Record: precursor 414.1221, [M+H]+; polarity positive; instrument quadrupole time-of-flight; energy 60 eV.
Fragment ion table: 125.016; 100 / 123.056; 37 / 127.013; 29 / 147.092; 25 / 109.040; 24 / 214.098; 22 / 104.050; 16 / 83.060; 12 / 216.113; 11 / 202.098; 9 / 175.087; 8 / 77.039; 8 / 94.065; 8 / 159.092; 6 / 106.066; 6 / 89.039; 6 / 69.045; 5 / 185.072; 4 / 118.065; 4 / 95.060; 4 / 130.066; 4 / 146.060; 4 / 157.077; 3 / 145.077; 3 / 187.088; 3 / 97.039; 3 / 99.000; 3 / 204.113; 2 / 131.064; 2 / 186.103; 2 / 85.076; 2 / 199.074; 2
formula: C21H20ClN3O4
groups: ester, amide, benzene ring, pyrazole, aryl chloride
smiles: Cc1c(NC(=O)COC(=O)Cc2ccc(Cl)cc2)c(=O)n(-c2ccccc2)n1C
